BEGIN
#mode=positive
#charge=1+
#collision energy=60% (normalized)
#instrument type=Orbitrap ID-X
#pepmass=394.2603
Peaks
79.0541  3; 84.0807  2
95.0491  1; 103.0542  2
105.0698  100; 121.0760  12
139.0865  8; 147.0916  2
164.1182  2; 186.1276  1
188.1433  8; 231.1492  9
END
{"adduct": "[M+H]+", "neutral_mass": "393.2529", "candidate_formulas": "C23H31N5O (+0.4 ppm), C20H40FNOS2 (-1.3 ppm), C15H35N7O3S (+2.1 ppm), C20H32FN5O2 (-2.5 ppm), C22H36ClN3O (-4.2 ppm); 14 CHNOPSFCl formulas within 5 ppm", "formula": "C23H31N5O", "precursor_ion": "C23H32N5O+", "smiles": "O=C(NC1CCN(CCc2ccccc2)CC1)N1CCN(c2ccccn2)CC1"}
